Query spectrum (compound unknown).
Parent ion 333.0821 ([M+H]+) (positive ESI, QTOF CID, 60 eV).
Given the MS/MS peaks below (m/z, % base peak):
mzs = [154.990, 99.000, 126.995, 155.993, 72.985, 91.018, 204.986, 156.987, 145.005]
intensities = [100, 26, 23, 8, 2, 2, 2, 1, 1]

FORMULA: C14H15ClF2N2O3
SMILES: N1CCC(NC(=O)c2ccc(OC(F)F)c(Cl)c2)CCC1=O
